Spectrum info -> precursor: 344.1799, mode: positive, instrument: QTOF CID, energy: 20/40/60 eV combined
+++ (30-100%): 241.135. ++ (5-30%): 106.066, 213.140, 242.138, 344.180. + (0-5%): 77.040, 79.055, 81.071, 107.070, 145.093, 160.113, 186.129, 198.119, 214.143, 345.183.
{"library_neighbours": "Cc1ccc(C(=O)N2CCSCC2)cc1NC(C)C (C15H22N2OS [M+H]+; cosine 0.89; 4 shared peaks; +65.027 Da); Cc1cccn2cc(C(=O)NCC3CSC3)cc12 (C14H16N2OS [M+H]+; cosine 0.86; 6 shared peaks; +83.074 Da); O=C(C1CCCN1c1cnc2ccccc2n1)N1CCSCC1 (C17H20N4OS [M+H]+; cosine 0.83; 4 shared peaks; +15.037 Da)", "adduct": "[M+H]+", "neutral_mass": "343.1718", "candidate_formulas": "C19H25N3OS (+2.3 ppm), C16H23F6N (-2.5 ppm), C11H21N9O4 (+2.8 ppm); 43 CHNOPSFCl formulas within 10 ppm", "formula": "C19H25N3OS", "precursor_ion": "C19H26N3OS+", "fragments": "241.135 C15H17N2O+, 213.140 C14H17N2+, 106.066 C7H8N+, 79.055 C6H7+, 77.040 C6H5+", "rdbe": "9", "smiles": "Cc1ccc(C(=O)N2CCSCC2)cc1NC1CCCC(C#N)C1"}
